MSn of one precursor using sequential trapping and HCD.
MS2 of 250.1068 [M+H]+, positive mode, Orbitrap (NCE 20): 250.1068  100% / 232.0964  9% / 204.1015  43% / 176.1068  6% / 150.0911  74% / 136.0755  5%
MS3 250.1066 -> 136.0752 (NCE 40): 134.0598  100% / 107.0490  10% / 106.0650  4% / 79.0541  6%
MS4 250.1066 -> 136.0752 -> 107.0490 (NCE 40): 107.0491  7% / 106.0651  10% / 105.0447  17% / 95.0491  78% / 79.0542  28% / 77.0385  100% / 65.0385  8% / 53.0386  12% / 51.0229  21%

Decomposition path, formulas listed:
C13H16NO4+ -(C5H6O3)-> C8H10NO+ -(CH3N)-> C7H7O+
{"formula": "C13H15NO4", "name": "1-(2-methoxy-5-methylphenyl)-5-oxopyrrolidine-3-carboxylic acid", "smiles": "COc1ccc(C)cc1N1CC(C(=O)O)CC1=O"}
